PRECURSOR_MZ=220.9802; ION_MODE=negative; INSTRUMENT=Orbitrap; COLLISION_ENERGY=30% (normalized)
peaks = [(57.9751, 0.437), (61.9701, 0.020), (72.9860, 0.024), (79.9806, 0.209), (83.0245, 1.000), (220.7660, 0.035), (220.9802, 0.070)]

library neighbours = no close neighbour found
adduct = [M-H]-
formula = C4H6N4O3S2
class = Azoles / Thiadiazoles
smiles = CC(=O)Nc1nnc(S(N)(=O)=O)s1
name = acetazolamide
